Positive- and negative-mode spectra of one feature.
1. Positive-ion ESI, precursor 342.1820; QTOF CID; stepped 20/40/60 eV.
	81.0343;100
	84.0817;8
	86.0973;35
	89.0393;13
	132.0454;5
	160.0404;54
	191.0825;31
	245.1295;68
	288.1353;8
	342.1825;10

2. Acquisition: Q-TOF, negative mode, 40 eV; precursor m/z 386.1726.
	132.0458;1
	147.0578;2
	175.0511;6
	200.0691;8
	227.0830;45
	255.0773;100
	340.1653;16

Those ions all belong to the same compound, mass 341.1747 from 342.1820 as [M+H]+; 341.1744 from 386.1726 as [M+HCOO]-.
Formula: C19H23N3O3
Fragments: from the [M+HCOO]- precursor, 340.1653 C19H22N3O3-, 255.0773 C14H11N2O3-, 227.0830 C13H11N2O2-, 175.0511 C9H7N2O2-
Smiles: CN(C(=O)NCc1cccc(C(=O)NCc2ccco2)c1)C1CCC1
Name: 3-({[cyclobutyl(methyl)carbamoyl]amino}methyl)-N-[(furan-2-yl)methyl]benzamide
